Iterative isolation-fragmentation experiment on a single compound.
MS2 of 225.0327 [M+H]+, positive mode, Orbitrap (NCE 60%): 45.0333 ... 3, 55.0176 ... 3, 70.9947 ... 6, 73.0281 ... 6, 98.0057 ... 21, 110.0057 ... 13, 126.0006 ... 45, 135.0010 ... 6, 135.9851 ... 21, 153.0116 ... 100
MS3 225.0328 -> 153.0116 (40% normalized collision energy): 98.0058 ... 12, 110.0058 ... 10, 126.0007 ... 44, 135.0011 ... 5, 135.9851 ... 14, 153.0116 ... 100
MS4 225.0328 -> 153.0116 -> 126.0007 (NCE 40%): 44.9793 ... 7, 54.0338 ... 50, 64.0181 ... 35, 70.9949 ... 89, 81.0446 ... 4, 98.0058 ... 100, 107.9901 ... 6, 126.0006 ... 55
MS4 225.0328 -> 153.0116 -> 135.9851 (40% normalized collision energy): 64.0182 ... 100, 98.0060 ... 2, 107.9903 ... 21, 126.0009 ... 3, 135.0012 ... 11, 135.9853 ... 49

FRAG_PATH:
C9H9N2O3S+ -(C3H4O2)-> C6H5N2OS+ -(CHN)-> C5H4NOS+
C9H9N2O3S+ -(C3H4O2)-> C6H5N2OS+ -(H3N)-> C6H2NOS+
1. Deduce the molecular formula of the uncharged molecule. C9H8N2O3S
2. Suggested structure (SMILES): O=C(O)CCn1cnc2ccsc2c1=O
